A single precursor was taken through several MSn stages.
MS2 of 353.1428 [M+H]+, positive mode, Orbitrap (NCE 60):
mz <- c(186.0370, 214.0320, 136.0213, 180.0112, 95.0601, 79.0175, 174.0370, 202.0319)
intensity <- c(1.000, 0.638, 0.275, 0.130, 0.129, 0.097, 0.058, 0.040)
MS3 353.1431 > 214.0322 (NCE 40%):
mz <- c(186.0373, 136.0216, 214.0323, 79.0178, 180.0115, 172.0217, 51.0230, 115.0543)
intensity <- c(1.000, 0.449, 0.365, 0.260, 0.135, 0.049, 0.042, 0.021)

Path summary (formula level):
C19H21N4OS+ -(C7H13N3)-> C12H8NOS+
Formula: C19H20N4OS
Smiles: Cc1[nH]ncc1CCCNCc1ccc(-c2nc3ccccc3s2)o1
